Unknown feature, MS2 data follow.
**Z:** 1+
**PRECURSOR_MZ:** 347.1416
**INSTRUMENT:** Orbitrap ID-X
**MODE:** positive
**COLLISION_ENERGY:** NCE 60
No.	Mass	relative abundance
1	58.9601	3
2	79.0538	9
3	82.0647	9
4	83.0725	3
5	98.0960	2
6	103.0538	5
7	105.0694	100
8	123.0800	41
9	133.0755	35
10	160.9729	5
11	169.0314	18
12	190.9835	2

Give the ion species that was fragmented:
[M+H]+
Molecular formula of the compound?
C18H22N2O3S
Suggested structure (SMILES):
Cc1ccc(S(=O)(=O)N2CCCC(Oc3ccncc3)C2)c(C)c1
